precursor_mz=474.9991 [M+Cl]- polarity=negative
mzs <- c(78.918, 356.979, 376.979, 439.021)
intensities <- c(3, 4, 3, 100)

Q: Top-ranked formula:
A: C17H15BrF2N4O3
Q: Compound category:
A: Benzene and substituted derivatives / Benzoic acids and derivatives
Q: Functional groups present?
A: amide, alcohol, aniline nitrogen, benzene ring, imidazole, aryl fluoride, aryl bromide
Q: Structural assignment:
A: Cn1cnc2c(F)c(Nc3ccc(Br)cc3F)c(C(=O)NOCCO)cc21
Q: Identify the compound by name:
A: Binimetinib
Q: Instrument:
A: Orbitrap ID-X
Q: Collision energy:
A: NCE 15
